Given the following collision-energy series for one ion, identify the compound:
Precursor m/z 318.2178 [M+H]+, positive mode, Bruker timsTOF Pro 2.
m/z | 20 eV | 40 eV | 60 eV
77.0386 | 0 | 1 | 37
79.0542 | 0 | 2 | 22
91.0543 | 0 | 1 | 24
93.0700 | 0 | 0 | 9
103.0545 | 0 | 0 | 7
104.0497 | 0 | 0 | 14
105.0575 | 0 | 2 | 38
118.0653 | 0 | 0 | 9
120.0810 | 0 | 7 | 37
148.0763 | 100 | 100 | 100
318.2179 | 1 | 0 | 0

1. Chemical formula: C18H27N3O2
2. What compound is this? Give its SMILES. CN(C)c1ccc(C(=O)NCCNC(=O)CC2CCCC2)cc1
3. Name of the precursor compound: 2-cyclopentyl-N-(2-{[4-(dimethylamino)phenyl]formamido}ethyl)acetamide
